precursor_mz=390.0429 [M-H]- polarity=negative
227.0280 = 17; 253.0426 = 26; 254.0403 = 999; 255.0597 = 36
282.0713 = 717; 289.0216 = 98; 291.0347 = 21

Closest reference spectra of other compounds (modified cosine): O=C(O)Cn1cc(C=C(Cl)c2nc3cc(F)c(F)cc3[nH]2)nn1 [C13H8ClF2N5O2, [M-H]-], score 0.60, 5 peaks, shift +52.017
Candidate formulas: C12H13N3O12 (+0.6 ppm), C16H14ClN5O3S (-1.1 ppm), C11H14ClF4N5O2S (+2.3 ppm), C18H12ClF2N3O3 (-8.6 ppm), C19H10FN5O2S (-9.6 ppm); 193 CHNOPSFCl formulas within 10 ppm
Top-ranked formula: C16H14ClN5O3S
Report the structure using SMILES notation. O=C(O)Cn1cc(C=C(Cl)c2nc3sc4c(c3c(=O)[nH]2)CCCC4)nn1
Which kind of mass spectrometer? Bruker timsTOF Pro 2
CE: 40 eV
CCS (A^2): 201.9
